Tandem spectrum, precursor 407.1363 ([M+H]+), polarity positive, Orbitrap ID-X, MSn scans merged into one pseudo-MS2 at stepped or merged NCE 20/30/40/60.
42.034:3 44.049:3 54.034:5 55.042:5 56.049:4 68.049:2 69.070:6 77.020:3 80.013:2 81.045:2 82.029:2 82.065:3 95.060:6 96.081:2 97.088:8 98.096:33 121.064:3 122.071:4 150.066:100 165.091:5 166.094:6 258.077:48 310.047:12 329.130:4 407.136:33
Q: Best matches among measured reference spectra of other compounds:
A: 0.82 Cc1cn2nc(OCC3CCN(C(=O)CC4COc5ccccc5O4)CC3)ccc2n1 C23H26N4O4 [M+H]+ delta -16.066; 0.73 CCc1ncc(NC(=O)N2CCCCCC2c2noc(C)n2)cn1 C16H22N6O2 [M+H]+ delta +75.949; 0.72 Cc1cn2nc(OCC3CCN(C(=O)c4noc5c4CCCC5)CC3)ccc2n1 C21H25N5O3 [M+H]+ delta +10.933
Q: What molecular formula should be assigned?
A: C16H21F3N4O3S
Q: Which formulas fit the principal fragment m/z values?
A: 258.077 C9H15F3NO2S+; 150.066 C7H8N3O+; 98.096 C6H12N+
Q: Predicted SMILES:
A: Cc1cn2nc(OCC3CCN(S(=O)(=O)CCC(F)(F)F)CC3)ccc2n1
